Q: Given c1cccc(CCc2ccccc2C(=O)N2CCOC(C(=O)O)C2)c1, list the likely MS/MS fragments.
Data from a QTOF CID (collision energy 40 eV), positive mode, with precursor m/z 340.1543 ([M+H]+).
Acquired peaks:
    (77.0387,2) = C6H5+
    (91.0548,4) = C7H7+
    (103.0547,100) = C8H7+
    (131.0497,52) = C9H7O+
    (166.0788,2)
    (179.0858,3) = C14H11+
    (181.1014,4) = C14H13+
    (191.0855,6) = C15H11+
    (194.0729,5)
    (209.0963,10) = C15H13O+
CCS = 174.3
